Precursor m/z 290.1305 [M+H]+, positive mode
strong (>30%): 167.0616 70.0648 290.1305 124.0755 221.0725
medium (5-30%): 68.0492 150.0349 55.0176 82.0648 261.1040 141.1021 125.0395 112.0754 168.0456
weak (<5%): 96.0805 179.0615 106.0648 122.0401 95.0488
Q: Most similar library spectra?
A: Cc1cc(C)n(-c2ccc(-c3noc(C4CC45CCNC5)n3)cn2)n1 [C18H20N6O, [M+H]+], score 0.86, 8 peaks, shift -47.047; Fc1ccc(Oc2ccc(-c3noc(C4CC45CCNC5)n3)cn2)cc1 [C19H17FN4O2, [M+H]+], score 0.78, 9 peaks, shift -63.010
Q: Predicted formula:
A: C15H16FN3O2
Q: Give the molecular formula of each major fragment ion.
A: 261.1040 C14H14FN2O2+, 221.0725 C11H10FN2O2+, 167.0616 C8H8FN2O+, 125.0395 C7H6FO+, 96.0805 C6H10N+, 82.0648 C5H8N+, 70.0648 C4H8N+, 68.0492 C4H6N+
Q: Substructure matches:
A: secondary amine, benzene ring, pyrrolidine, aryl fluoride
Q: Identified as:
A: 1-{3-[(4-fluorophenoxy)methyl]-1,2,4-oxadiazol-5-yl}-5-azaspiro[2.4]heptane
Q: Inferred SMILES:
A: Fc1ccc(OCc2noc(C3CC34CCNC4)n2)cc1
Q: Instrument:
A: Orbitrap ID-X
Q: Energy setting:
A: 20% (normalized)
